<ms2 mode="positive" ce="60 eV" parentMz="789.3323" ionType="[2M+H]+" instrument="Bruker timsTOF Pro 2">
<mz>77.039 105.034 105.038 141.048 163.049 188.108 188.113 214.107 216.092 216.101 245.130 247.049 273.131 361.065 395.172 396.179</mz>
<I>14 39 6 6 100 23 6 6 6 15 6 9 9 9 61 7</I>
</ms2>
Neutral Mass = 394.1617
Formula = C19H21F3N4O2
Groups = amide, benzene ring, piperidine, pyrazole, trifluoromethyl
Smiles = c1ccccc1C(=O)N1CCC(C(=O)NCc2cn(C)nc2C(F)(F)F)CC1
Name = 1-benzoyl-N-{[1-methyl-3-(trifluoromethyl)-1H-pyrazol-4-yl]methyl}piperidine-4-carboxamide
